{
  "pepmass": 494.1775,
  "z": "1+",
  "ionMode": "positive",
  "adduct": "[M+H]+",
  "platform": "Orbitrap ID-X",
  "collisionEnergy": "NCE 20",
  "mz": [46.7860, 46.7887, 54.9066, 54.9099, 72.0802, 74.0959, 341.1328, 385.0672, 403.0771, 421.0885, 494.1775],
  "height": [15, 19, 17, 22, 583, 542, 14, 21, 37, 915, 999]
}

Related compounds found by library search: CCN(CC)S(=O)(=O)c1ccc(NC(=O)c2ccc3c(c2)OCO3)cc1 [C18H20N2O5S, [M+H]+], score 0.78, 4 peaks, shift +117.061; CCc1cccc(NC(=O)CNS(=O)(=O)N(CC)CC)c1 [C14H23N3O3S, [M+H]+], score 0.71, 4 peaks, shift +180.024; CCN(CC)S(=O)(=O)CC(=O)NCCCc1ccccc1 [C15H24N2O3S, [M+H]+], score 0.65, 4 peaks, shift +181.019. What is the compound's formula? C23H31N3O5S2. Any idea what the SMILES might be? CCN(CC)S(=O)(=O)c1ccc(NC(=O)c2cccc(S(=O)(=O)N3CCC(C)CC3)c2)cc1. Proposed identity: N-{4-[(diethylamino)sulfonyl]phenyl}-3-[(4-methyl-1-piperidinyl)sulfonyl]benzamide.
